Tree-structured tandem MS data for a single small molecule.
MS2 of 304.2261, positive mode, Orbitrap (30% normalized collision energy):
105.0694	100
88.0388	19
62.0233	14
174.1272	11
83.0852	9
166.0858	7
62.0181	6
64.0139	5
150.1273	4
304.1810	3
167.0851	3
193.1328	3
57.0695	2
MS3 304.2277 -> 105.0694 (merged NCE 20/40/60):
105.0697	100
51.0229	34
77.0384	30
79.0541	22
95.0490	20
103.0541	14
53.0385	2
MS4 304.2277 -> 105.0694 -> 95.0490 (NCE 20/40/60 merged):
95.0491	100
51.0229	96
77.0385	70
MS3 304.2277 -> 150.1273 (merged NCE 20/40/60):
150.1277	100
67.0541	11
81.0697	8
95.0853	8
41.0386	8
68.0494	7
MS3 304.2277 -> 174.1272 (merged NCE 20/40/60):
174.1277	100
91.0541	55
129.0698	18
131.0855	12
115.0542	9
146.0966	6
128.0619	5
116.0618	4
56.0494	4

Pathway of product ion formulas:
C19H30NO2+ -(C11H21NO2)-> C8H9+
C19H30NO2+ -(C9H14O2)-> C10H16N+
C19H30NO2+ -(C7H14O2)-> C12H16N+
{"adduct": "[M+H]+", "formula": "C19H29NO2", "smiles": "CC1CCC(C(C)C)C(OC(=O)NC(C)c2ccccc2)C1"}
